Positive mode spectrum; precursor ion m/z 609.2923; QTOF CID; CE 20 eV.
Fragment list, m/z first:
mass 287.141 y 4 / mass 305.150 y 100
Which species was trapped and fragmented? [2M+H]+. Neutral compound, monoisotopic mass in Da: 304.1423. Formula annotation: C16H20N2O4. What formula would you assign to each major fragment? 305.150 C16H21N2O4+.
